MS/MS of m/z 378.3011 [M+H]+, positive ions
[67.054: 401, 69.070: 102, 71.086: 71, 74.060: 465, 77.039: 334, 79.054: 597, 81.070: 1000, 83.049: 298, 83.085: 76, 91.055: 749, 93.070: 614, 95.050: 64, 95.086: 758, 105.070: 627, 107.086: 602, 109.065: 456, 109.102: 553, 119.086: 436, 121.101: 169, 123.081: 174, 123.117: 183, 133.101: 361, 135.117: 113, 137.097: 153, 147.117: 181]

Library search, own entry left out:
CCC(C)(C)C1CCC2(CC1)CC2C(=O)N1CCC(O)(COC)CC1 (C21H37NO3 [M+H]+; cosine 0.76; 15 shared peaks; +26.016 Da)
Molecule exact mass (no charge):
377.2930
Candidate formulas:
C20H40FNO4 (-0.8 ppm), C23H39NO3 (+2.2 ppm), C16H36FN7O2 (+6.3 ppm), C18H37F2N5O (-7.4 ppm), C19H35N7O (+9.3 ppm); 13 CHNOPSFCl formulas within 10 ppm
Formula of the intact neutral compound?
C23H39NO3
Neutral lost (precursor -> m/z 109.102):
C15H27NO3
Substructure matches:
amide
Canonical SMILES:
C1(C(C)(C)CC)CCC2(CC1)CC2C(=O)N1CCOC2(CCOCC2)CC1
Which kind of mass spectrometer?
Bruker timsTOF Pro 2
Energy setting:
60 eV
CCS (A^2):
203.4
